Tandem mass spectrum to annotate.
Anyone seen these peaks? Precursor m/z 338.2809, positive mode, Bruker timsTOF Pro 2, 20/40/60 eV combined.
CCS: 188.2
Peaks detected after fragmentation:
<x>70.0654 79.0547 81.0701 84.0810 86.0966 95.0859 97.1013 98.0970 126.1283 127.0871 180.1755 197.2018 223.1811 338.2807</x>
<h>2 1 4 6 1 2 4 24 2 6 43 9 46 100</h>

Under [M+H]+, neutral M equals 338.2809 - 1.0073 = 337.2736 Da.
8 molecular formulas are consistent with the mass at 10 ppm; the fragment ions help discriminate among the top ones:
C12H35N9S 0.0 ppm, 32%
C19H35N3O2 +2.1 ppm, 100%
C12H32FN9O +6.6 ppm, 63%
C14H33F2N7 -8.7 ppm, 32%
C24H35N -9.9 ppm, 60%
Fragments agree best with C19H35N3O2, which has 4 rings plus double bonds and a +2.1 ppm error.
Fragment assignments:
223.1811 C13H23N2O+, loss of C6H13NO
197.2018 C12H25N2+, loss of C7H11NO2
180.1755 C12H22N+, loss of C7H14N2O2
98.0970 C6H12N+, loss of C13H24N2O2
84.0810 C5H10N+, loss of C14H26N2O2; tetrahydropyridinium (piperidine type)
It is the C19H35N3O2 compound drawn as O=C(NC1CCN(CC2CCCCC2)CC1)NC1(CO)CCCC1.
